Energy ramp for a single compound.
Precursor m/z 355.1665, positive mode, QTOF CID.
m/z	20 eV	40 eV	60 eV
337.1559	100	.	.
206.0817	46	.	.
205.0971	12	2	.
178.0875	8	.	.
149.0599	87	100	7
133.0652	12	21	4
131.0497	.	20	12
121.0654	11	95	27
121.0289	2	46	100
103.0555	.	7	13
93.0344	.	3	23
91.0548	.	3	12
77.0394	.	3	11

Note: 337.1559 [C20H21N2O3+] is the top peak at low CE, replaced by 121.0289 [C7H5O2+] once the energy is high.
ADDUCT: [M+H]+
FRAGMENTS: 337.1559 C20H21N2O3+, 206.0817 C11H12NO3+, 205.0971 C11H13N2O2+, 149.0599 C9H9O2+, 133.0652 C9H9O+, 131.0497 C9H7O+, 121.0654 C8H9O+, 121.0289 C7H5O2+
FORMULA: C20H22N2O4
SMILES: CCOc1ccccc1C(=O)NCC(=O)NC1c2ccccc2CC1O
